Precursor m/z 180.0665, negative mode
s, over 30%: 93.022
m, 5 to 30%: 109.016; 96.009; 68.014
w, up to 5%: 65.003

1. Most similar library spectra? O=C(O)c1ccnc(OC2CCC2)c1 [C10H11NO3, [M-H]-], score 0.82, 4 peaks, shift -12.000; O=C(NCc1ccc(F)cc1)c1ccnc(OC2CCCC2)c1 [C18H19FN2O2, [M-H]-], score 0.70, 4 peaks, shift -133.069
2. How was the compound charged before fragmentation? [M-H]-
3. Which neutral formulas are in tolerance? C7H13F2NS (+0.5 ppm), C9H11NO3 (-0.6 ppm), C4H12ClN5O (+4.1 ppm)
4. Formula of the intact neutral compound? C9H11NO3
5. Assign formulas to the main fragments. 109.016 C5H3NO2-; 93.022 C5H3NO-
6. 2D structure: C(=O)(O)c1cncc(OC(C)C)c1
7. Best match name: 5-Isopropoxynicotinic acid
8. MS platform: Orbitrap ID-X
9. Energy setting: NCE 60
